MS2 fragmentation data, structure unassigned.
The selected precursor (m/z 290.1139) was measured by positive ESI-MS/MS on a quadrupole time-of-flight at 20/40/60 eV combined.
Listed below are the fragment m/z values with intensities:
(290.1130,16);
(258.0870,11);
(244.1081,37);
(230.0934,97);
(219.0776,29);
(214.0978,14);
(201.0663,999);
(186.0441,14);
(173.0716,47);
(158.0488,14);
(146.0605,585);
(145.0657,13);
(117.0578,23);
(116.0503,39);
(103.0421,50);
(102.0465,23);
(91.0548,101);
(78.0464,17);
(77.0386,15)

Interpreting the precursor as [M+H]+ gives M = 290.1139 - 1.0073, i.e. 289.1066 Da.
Got 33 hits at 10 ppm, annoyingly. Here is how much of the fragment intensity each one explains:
C14H15N3O4 +1.3 ppm, 100%
C8H16N7O3P +4.8 ppm, 100%
C12H12FN7O -7.3 ppm, 93%
Equal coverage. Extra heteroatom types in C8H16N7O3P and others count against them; C14H15N3O4 stands (+1.3 ppm, RDBE 9).
Major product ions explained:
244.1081 C13H14N3O2+, loss of formic acid (or H2O + CO) (CH2O2)
230.0934 C12H12N3O2+, loss of C2H4O2
201.0663 C11H9N2O2+, loss of C3H7NO2
173.0716 C10H9N2O+, loss of C4H7NO3
91.0548 C7H7+, loss of C7H9N3O4
Structural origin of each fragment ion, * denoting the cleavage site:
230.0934 *CNC(=O)c1cc(-c2ccc(OC)cc2)n[nH]1
201.0663 *C(=O)c1cc(-c2ccc(OC)cc2)n[nH]1
173.0716 *c1cc(-c2ccc(OC)cc2)n[nH]1
We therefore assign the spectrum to COC(=O)CNC(=O)c1cc(-c2ccc(OC)cc2)n[nH]1, a compound of formula C14H15N3O4.
